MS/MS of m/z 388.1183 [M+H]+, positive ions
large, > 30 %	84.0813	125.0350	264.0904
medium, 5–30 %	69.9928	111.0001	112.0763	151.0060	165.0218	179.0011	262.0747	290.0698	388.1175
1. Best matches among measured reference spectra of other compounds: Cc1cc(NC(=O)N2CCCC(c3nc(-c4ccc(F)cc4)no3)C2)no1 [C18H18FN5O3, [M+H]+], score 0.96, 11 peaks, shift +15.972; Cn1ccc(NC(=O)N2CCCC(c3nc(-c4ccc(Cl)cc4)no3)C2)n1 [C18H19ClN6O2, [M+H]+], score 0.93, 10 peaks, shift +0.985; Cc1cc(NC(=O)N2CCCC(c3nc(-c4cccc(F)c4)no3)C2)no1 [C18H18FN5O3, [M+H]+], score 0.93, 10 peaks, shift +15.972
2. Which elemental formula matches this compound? C18H18ClN5O3
3. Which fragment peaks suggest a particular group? 84.0813 = tetrahydropyridinium (piperidine type)
4. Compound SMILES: Cc1cc(NC(=O)N2CCCC(c3nc(-c4ccc(Cl)cc4)no3)C2)no1
5. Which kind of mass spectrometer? Bruker timsTOF Pro 2
6. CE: stepped 20/40/60 eV
7. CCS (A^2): 183.6
